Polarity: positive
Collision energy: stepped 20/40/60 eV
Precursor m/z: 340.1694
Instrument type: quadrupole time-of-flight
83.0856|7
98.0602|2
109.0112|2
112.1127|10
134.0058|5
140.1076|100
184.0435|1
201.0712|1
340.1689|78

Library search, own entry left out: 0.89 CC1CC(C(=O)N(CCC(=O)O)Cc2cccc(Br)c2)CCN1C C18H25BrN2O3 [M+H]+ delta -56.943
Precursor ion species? [M+H]+
Formulas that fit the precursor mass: C16H25N3O3S (+1.4 ppm), C14H30NO4PS (-3.5 ppm), C12H24F2N5O2P (-4.3 ppm); 41 CHNOPSFCl formulas within 10 ppm
Elemental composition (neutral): C16H25N3O3S
Major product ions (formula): 140.1076 C8H14NO+; 112.1127 C7H14N+; 83.0856 C6H11+
Name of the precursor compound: (2S,4S)-N,1,2-trimethyl-N-[(2-sulfamoylphenyl)methyl]piperidine-4-carboxamide
Any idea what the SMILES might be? CC1CC(C(=O)N(C)Cc2ccccc2S(N)(=O)=O)CCN1C
